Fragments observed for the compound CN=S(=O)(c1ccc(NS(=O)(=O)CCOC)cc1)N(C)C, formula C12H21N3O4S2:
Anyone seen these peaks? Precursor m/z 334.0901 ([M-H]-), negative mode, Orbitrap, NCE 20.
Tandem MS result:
122.024 7
129.975 2
213.046 12
242.072 52
334.090 100
